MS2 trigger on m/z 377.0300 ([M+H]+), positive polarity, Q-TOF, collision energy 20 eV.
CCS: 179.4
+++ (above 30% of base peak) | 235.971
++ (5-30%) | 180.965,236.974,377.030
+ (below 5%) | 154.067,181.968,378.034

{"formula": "C17H14BrFN2O2", "smiles": "COc1ccc(F)c(NCc2ncc(-c3ccccc3Br)o2)c1"}
